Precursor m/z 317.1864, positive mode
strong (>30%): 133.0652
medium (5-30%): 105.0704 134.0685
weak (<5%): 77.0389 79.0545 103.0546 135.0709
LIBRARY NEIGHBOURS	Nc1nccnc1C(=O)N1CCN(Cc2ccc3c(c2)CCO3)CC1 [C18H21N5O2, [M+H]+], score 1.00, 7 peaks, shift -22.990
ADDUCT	[M+H]+
FORMULA	C18H24N2O3
SMILES	O=C(C1CCCO1)N1CCN(Cc2ccc3c(c2)CCO3)CC1
NAME	1-[(2,3-dihydro-1-benzofuran-5-yl)methyl]-4-(oxolane-2-carbonyl)piperazine
INSTRUMENT	Bruker timsTOF Pro 2
COLLISION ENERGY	20/40/60 eV combined
CCS	180.1
